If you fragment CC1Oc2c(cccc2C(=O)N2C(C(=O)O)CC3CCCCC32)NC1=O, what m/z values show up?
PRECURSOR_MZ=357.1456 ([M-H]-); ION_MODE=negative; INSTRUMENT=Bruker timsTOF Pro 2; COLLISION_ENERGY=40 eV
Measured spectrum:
* 144.0451 : 173 C9H6NO-
* 147.0325 : 23 C8H5NO2-
* 147.0568 : 23 C8H7N2O-
* 159.0567 : 145 C9H7N2O-
* 160.0400 : 999 C9H6NO2-
* 162.0559 : 703 C9H8NO2-
* 168.1017 : 89 C9H14NO2-
* 241.1341 : 341 C15H17N2O-
* 242.1186 : 47 C15H16NO2-
* 243.1523 : 44 C15H19N2O-
* 257.1290 : 327 C15H17N2O2-
* 259.1445 : 78 C15H19N2O2-
* 269.1289 : 144 C16H17N2O2-
* 285.1261 : 39 C16H17N2O3-
* 285.1596 : 154 C17H21N2O2-
* 295.1440 : 352 C18H19N2O2-
* 298.1319 : 46 C17H18N2O3-
* 313.1543 : 354 C18H21N2O3-
CCS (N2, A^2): 191.7
